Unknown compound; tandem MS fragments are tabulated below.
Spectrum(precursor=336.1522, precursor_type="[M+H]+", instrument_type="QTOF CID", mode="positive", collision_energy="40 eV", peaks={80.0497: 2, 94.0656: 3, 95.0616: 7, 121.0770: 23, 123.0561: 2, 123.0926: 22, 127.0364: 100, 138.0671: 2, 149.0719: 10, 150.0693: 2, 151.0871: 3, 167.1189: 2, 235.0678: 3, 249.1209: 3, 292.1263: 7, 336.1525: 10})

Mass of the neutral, [M+H]+ basis: 336.1522 - 1.0073 = 335.1449 Da
10 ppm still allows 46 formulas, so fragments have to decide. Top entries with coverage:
C17H19F2N3O2 +1.2 ppm, 100%
C12H17N9O3 -1.5 ppm, 100%
C10H22N7O4P -6.5 ppm, 100%
Fragment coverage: C17H19F2N3O2 equals C12H17N9O3. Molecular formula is C17H19F2N3O2 (+1.2 ppm, RDBE 9).
Fragment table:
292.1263 C15H16F2N3O+, loss of C2H4O
127.0364 C7H5F2+, loss of C10H15N3O2
Substructure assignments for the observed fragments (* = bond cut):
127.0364 *Cc1cc(F)ccc1F
So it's C1c2c(nn(C)c2C(=O)NCc2cc(F)ccc2F)C(C)OC1C, which fits C17H19F2N3O2.
